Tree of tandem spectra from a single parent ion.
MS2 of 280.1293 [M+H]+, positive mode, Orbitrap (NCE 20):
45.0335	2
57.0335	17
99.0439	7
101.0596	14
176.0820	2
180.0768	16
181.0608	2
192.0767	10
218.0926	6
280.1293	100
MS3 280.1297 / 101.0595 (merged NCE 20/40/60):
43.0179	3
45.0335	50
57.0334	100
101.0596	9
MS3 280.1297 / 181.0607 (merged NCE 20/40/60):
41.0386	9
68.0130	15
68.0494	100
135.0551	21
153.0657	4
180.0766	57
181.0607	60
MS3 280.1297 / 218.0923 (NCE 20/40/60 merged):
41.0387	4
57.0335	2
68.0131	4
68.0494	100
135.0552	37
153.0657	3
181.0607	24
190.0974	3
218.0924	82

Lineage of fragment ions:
C13H18N3O4+, minus C8H9N3O2 gives C5H9O2+
C13H18N3O4+, minus C2H6O2 gives C11H12N3O2+
formula: C13H17N3O4
smiles: O=C(NCC1COCCO1)c1cc(=O)[nH]c(C2CC2)n1
